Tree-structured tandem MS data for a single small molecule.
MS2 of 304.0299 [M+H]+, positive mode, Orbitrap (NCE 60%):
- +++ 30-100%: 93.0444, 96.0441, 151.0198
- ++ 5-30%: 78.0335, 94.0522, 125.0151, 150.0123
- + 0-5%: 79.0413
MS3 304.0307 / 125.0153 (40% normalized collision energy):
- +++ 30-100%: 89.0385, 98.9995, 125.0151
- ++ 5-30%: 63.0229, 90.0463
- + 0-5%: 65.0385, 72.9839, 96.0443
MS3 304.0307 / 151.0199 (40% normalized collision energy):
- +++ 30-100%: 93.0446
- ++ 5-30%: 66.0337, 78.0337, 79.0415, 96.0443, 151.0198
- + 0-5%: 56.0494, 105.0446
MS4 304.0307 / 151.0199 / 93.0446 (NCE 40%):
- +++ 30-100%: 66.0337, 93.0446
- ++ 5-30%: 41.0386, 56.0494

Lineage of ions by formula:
C14H11ClN3OS+, minus C7H5N3OS gives C7H6Cl+
C14H11ClN3OS+, minus C8H6ClO gives C6H5N3S+
FORMULA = C14H10ClN3OS
SMILES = O=C(CSc1nnc2ccccn12)c1ccc(Cl)cc1
